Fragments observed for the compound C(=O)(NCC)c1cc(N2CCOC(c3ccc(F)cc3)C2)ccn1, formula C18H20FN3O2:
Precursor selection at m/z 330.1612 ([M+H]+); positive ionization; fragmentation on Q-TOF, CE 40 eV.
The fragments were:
MZ=105.045|INT=8 MZ=109.045|INT=7 MZ=123.061|INT=5 MZ=146.072|INT=8 MZ=160.087|INT=4 MZ=164.087|INT=6 MZ=186.071|INT=6 MZ=188.083|INT=25 MZ=201.083|INT=5 MZ=213.083|INT=11 MZ=229.078|INT=4 MZ=229.114|INT=5 MZ=231.094|INT=6 MZ=239.093|INT=4 MZ=240.094|INT=6 MZ=257.109|INT=100 MZ=275.119|INT=4 MZ=284.120|INT=37 MZ=312.151|INT=9 MZ=330.161|INT=8
